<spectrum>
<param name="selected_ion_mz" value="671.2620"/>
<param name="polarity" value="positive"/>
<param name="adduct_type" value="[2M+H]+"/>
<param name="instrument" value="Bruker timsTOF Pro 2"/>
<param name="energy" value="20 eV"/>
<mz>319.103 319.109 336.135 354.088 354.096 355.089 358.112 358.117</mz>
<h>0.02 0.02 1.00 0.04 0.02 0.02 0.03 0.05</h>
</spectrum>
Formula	C19H17N3O3
Precursor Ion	C38H35N6O6+
Fragments	336.135 C19H18N3O3+
Smiles	CN(Cc1cccc(C(N)=O)c1)C(=O)c1ccc(-c2cnco2)cc1
